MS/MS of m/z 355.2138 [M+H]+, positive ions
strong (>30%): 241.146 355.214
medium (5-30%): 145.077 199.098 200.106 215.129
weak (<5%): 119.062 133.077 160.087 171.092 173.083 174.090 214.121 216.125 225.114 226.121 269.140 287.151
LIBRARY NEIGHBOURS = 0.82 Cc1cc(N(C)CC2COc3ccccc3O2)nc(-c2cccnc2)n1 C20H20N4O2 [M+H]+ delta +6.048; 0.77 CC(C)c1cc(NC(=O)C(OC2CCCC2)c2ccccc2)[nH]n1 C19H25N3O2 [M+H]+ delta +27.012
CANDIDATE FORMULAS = C20H26N4O2 (+2.7 ppm), C13H31FN6S2 (+8.4 ppm), C14H31ClN4O4 (+8.9 ppm); 37 CHNOPSFCl formulas within 10 ppm
FORMULA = C20H26N4O2
RDBE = 10
SMILES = CC(OC1CCCC1)C(=O)Nc1ccc(-c2nnc3n2CCCC3)cc1
INSTRUMENT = Bruker timsTOF Pro 2
COLLISION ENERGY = stepped 20/40/60 eV
CCS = 199.2
